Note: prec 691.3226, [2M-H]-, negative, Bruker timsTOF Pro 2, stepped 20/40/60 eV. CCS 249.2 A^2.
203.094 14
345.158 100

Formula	C17H22N4O4
Fragments	203.094 C10H11N4O-
Name	2-(4-{1,3,6-trimethyl-1H-pyrazolo[3,4-b]pyridine-5-amido}oxan-4-yl)acetic acid
Smiles	Cc1nc2c(cc1C(=O)NC1(CC(=O)O)CCOCC1)c(C)nn2C
